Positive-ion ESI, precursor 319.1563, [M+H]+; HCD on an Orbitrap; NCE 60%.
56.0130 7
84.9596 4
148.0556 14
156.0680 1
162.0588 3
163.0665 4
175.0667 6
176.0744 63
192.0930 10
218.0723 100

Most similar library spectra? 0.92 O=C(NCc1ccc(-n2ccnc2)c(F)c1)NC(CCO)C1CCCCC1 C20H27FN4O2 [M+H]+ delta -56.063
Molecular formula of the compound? C16H19FN4O2
Which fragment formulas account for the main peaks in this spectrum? 218.0723 C11H9FN3O+, 192.0930 C10H11FN3+, 176.0744 C10H9FN2+
Predicted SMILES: CC1(NC(=O)NCc2ccc(-n3ccnc3)c(F)c2)CCOC1
